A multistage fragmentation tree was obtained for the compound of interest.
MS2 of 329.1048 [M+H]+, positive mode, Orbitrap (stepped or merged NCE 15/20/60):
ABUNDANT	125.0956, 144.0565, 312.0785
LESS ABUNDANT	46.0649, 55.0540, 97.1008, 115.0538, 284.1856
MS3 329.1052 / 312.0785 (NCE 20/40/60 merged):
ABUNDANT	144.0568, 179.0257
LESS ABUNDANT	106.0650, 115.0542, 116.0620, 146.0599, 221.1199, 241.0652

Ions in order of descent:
C18H18ClN2O2+, minus H3N gives C18H15ClNO2+
Write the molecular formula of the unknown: C18H17ClN2O2. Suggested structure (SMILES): Cc1ccc(NC(=O)C2CC2c2ccc(Cl)cc2)cc1C(N)=O.
